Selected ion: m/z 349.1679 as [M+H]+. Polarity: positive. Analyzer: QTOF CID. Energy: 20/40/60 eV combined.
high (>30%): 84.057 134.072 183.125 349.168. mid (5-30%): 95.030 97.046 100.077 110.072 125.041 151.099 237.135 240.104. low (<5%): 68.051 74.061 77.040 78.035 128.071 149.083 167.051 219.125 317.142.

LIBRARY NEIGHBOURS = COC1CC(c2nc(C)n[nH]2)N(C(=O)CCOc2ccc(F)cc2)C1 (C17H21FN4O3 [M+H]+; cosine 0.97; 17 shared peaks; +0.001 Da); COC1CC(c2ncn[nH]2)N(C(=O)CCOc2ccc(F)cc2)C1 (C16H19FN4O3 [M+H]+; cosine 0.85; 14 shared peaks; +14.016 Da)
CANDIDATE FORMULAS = C17H21FN4O3 (+2.5 ppm), C15H23F3N4S (+3.1 ppm), C10H24N10S2 (-5.9 ppm), C11H26ClFN4O5 (+8.8 ppm); 58 CHNOPSFCl formulas within 10 ppm
FORMULA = C17H21FN4O3
PRECURSOR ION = C17H22FN4O3+
FRAGMENTS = 240.104 C12H15FNO3+; 125.041 C7H6FO+; 100.077 C5H10NO+; 97.046 C6H6F+; 84.057 C3H6N3+
GROUPS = amide, methoxy, benzene ring, pyrrolidine, aryl fluoride
SMILES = C(COc1ccccc1F)C(=O)N1CC(OC)CC1c1nc(C)n[nH]1
